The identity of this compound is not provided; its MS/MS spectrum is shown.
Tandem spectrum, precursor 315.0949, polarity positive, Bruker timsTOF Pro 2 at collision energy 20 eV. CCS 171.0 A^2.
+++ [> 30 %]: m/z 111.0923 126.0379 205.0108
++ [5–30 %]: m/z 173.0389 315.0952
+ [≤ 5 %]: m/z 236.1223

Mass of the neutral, [M+H]+ basis: 315.0949 - 1.0073 = 314.0876 Da
Accurate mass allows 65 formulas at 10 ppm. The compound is C12H18N4O2S2 (+1.6 ppm, 6 rings plus double bonds).
Can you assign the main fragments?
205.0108 C6H9N2O2S2+, loss of C6H10N2
173.0389 C6H9N2O2S+, loss of C6H10N2S
126.0379 C6H8NS+, loss of C6H11N3O2S
111.0923 C6H11N2+, loss of C6H8N2O2S2
Confirmed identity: N-[(4,5-dimethyl-1,3-thiazol-2-yl)methyl]-1,3,5-trimethyl-1H-pyrazole-4-sulfonamide, C12H18N4O2S2, S(=O)(=O)(NCc1nc(C)c(C)s1)c1c(C)nn(C)c1C
